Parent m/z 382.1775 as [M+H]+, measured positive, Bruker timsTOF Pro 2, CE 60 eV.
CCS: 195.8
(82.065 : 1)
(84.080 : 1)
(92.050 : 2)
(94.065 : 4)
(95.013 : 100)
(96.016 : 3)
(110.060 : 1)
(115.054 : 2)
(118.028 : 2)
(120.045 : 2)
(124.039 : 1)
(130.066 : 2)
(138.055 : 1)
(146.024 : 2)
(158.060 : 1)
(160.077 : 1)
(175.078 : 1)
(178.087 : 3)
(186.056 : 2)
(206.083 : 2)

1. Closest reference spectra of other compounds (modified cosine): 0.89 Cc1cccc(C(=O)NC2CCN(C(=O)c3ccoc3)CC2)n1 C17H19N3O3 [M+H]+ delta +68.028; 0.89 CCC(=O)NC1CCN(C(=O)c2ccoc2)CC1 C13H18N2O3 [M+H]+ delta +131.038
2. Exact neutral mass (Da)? 381.1689
3. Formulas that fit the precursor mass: C19H28FN3S2 (-1.7 ppm), C21H23N3O4 (+3.6 ppm), C18H27N3O4S (-5.3 ppm), C18H25ClFN5O (-7.7 ppm), C20H26F2NO2P (+8.7 ppm); 79 CHNOPSFCl formulas within 10 ppm
4. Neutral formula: C21H23N3O4
5. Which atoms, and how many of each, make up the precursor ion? C21H24N3O4+
6. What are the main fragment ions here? 178.087 C10H12NO2+, 95.013 C5H3O2+, 94.065 C6H8N+
7. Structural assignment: O=C(NC1CC1)c1cccc(NC(=O)C2CCCN(C(=O)c3ccco3)C2)c1
